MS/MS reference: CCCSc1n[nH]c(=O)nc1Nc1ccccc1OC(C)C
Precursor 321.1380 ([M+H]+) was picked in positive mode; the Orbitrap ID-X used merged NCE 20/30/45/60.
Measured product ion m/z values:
m/z;RA;Ion
279.0912;100;C12H15N4O2S+
237.0441;41;C9H9N4O2S+
120.0443;17;
321.1373;16;C15H21N4O2S+
160.0506;15;
118.0069;5;
164.0165;4;
148.0631;4;
145.0395;4;
177.0118;4;
75.0010;4;
135.0553;3;
